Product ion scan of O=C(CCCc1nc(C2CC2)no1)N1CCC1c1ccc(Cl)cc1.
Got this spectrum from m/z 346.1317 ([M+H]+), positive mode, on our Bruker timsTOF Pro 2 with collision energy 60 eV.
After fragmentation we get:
89.039 / 3 = C7H5+
115.055 / 81 = C9H7+
116.062 / 100 = C9H8+
149.016 / 3 = C9H6Cl+
151.031 / 9 = C9H8Cl+
Ion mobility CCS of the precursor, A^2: 185.5
